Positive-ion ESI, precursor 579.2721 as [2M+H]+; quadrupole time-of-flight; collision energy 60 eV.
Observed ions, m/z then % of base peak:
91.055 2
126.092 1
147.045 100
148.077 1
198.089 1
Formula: C16H19NO4
Groups: carboxylic acid; amide; benzene ring
Smiles: CC(CN(C(=O)c1ccc2c(c1)CCO2)C1CC1)C(=O)O
